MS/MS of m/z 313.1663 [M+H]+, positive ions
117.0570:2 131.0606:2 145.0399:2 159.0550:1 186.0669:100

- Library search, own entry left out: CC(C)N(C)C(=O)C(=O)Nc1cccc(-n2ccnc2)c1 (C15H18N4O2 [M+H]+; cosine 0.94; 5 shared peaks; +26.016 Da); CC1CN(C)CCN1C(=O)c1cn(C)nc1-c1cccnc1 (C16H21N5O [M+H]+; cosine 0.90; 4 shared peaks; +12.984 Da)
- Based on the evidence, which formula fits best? C17H20N4O2
- Can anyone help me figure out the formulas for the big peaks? 186.0669 C10H8N3O+
- Inferred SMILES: C=C(C)CN(CC)C(=O)C(=O)Nc1cccc(-n2ccnc2)c1
- Instrument: Bruker timsTOF Pro 2
- CE: 40 eV
- CCS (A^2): 186.9
